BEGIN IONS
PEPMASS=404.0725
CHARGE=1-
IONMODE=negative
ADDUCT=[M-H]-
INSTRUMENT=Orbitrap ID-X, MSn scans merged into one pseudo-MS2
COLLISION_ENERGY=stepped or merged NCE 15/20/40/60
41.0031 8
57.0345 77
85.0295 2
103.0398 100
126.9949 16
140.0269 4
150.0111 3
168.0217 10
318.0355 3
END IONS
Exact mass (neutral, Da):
405.0802
Formula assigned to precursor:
C20H19ClNO4S-
Fragment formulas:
168.0217 C8H7ClNO-, 150.0111 C8H5ClN-, 57.0345 C3H5O-, 41.0031 C2HO-
Give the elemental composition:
C20H20ClNO4S
Identify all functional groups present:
amide; alcohol; benzene ring; furan; thiophene; aryl chloride
Which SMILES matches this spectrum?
CC(C)(Oc1ccc(Cl)cc1)C(=O)NCC(O)c1ccc(-c2ccsc2)o1
